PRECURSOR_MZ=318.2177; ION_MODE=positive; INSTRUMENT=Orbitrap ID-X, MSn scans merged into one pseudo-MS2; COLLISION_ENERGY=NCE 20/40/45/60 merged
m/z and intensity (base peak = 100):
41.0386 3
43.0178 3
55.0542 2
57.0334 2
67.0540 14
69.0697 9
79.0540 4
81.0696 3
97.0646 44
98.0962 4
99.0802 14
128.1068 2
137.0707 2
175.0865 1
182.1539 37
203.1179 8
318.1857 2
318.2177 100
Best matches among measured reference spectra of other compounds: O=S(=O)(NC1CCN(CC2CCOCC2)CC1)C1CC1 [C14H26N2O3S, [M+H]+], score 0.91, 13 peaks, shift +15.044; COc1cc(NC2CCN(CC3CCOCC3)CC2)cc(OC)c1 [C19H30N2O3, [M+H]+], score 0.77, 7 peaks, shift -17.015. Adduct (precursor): [M+H]+. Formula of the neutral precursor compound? C18H27N3O2. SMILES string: C1CC(n2nc(C3CC3)ccc2=O)CCN1CC1CCOCC1.
